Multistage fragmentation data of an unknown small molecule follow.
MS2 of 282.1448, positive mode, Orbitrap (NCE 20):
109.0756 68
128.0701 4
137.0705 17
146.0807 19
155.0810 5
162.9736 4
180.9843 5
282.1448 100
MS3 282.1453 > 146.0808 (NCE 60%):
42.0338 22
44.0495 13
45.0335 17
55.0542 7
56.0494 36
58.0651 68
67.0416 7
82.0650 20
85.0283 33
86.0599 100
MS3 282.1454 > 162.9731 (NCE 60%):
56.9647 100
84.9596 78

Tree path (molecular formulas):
C13H20N3O4+ -(C7H8N2O)-> C6H12NO3+
Adduct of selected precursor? [M+H]+
Which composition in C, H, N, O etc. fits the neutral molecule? C13H19N3O4
Predicted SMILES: Cc1n[nH]c(C)c1CC(=O)N1CCOC(CC(=O)O)C1
Assigned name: 2-{4-[2-(3,5-dimethyl-1H-pyrazol-4-yl)acetyl]morpholin-2-yl}acetic acid
